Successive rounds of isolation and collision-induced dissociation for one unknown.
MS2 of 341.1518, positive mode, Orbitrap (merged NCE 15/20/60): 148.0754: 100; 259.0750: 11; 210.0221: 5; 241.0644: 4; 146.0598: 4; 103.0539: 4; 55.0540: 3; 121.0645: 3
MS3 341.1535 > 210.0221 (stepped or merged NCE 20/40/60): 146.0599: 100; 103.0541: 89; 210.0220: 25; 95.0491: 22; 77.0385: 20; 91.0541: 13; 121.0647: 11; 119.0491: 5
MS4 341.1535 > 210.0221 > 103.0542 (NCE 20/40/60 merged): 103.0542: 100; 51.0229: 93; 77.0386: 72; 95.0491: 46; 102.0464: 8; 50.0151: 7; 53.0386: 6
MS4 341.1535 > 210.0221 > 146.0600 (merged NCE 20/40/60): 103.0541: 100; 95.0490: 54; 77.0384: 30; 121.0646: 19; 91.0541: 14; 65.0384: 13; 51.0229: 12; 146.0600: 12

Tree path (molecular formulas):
C16H25N2O4S+ -(C7H17NO)-> C9H8NO3S+ -(CHNO3S)-> C8H7+
C16H25N2O4S+ -(C7H17NO)-> C9H8NO3S+ -(O2S)-> C9H8NO+
1. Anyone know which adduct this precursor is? [M+H]+
2. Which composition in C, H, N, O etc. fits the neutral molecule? C16H24N2O4S
3. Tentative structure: O=S(=O)(Nc1cccc(CCC(=O)O)c1)N(C)C1CCCCC1
